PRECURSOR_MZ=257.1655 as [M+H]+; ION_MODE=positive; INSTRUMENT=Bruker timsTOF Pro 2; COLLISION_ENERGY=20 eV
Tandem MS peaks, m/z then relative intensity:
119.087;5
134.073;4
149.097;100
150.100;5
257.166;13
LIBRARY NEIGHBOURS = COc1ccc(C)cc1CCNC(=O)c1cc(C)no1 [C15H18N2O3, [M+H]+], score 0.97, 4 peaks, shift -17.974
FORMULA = C16H20N2O
FRAGMENTS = 149.097 C10H13O+; 134.073 C9H10O+; 119.087 C9H11+
SMILES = COc1ccc(C)cc1CCNCc1ccncc1
NAME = [2-(2-methoxy-5-methylphenyl)ethyl][(pyridin-4-yl)methyl]amine
